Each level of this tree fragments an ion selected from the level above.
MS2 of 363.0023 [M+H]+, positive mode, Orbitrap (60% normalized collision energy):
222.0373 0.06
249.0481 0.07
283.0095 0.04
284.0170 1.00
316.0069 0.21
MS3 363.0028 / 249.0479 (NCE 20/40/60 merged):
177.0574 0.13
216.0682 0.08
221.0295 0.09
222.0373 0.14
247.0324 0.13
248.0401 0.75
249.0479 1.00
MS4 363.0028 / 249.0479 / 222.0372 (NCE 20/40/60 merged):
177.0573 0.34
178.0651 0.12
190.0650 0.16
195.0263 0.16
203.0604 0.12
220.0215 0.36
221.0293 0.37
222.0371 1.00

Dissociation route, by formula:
C16H12ClN2O2S2+, minus CH3ClO2S gives C15H9N2S+, minus CHN gives C14H8NS+
Proposed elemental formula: C16H11ClN2O2S2
Propose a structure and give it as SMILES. CS(=O)(=O)c1ccc2c(c1)sc1nc(-c3ccc(Cl)cc3)cn12
